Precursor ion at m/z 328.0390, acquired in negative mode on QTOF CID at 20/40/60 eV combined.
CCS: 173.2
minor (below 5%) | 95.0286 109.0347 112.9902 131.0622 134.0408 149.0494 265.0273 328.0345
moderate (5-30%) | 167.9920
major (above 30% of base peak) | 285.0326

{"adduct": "[M-H]-", "candidate_formulas": "C12H15ClF3NO2S (-0.4 ppm), C10H11F4N3O3S (+1.7 ppm), C15H11N3O4S (-2.3 ppm), C9H13ClF5NO4 (+2.9 ppm), C11H13ClN5O3P (+5.5 ppm); 88 CHNOPSFCl formulas within 10 ppm", "formula": "C10H11F4N3O3S", "smiles": "NC(=O)NCCNc1ccc(F)cc1S(=O)(=O)C(F)(F)F"}
